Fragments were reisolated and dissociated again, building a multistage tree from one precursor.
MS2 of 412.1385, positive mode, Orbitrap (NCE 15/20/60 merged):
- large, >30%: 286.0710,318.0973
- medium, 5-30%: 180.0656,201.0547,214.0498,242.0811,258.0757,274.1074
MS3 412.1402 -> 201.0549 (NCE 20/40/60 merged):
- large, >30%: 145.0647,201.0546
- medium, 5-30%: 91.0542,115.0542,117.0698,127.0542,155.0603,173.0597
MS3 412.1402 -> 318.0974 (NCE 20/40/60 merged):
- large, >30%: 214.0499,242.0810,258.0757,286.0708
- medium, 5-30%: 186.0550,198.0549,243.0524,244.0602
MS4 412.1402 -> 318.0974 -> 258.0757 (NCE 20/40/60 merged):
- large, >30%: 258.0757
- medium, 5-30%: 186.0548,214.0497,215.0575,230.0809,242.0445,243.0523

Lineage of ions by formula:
C22H22NO7+ -(C10H13NO4)-> C12H9O3+
C22H22NO7+ -(C6H6O)-> C16H16NO6+ -(C2H4O2)-> C14H12NO4+
adduct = [M+H]+
formula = C22H21NO7
smiles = COC(=O)c1cc(OC)c(OC)cc1NC(=O)c1ccoc1COc1ccccc1
